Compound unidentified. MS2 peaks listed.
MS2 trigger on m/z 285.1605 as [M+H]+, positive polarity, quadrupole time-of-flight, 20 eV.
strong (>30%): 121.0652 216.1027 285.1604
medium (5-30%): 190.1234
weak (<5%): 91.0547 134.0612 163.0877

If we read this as [M+H]+, the neutral should be 285.1605 - 1.0073 = 284.1532 Da.
10 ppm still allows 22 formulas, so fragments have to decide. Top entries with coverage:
C14H21FN2O3 -1.4 ppm, 69%
C17H20N2O2 +2.6 ppm, 97%
C7H18F2N8O2 +4.0 ppm, 96%
Tied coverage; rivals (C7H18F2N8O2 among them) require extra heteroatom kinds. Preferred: C17H20N2O2, +2.6 ppm, RDBE 9.
Interpretation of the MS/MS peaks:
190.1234 C12H16NO+, loss of C5H5NO
163.0877 C9H11N2O+, loss of C8H10O
121.0652 C8H9O+, loss of C9H12N2O
Fragment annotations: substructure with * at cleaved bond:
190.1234 *C1CCN(Cc2cccc(OC)c2)C1
163.0877 *N1CCC(Oc2ccncc2)C1
121.0652 *Cc1cccc(OC)c1
The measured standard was 4-({1-[(3-methoxyphenyl)methyl]pyrrolidin-3-yl}oxy)pyridine (C17H20N2O2), SMILES COc1cccc(CN2CCC(Oc3ccncc3)C2)c1.
